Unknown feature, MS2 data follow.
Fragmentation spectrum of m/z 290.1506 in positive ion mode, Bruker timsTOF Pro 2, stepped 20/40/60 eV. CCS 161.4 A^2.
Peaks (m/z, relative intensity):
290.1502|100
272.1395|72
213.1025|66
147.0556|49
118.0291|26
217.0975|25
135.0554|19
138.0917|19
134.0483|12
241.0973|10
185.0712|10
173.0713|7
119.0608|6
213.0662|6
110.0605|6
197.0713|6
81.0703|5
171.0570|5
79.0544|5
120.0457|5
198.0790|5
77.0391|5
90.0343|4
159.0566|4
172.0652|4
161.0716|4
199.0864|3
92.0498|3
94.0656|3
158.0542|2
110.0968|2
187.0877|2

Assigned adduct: [M+H]+. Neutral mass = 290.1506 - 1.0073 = 289.1433 Da.
10 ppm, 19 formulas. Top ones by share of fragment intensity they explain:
C15H19N3O3 +2.4 ppm, 91%
C10H20ClN7O +5.3 ppm, 66%
C9H20N7O2P +5.9 ppm, 79%
C8H16FN9O2 +7.7 ppm, 79%
Most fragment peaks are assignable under C15H19N3O3, so it is kept (+2.4 ppm, RDBE 8).
Annotated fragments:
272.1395 C15H18N3O2+, loss of water (H2O)
217.0975 C12H13N2O2+, loss of C3H7NO
213.1025 C13H13N2O+, loss of C2H7NO2
147.0556 C8H7N2O+, loss of C7H13NO2
118.0291 C7H4NO+, loss of C8H16N2O2
Structural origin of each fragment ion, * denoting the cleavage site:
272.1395 *C1(CC(=O)NC)CCCN(c2nccc3occc23)C1
217.0975 *C1(O)CCCN(c2nccc3occc23)C1
213.1025 *CC1(*)CCCN(c2nccc3occc23)C1
118.0291 *c1nccc2occc12
Solution: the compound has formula C15H19N3O3 and SMILES CNC(=O)CC1(O)CCCN(c2nccc3occc23)C1.
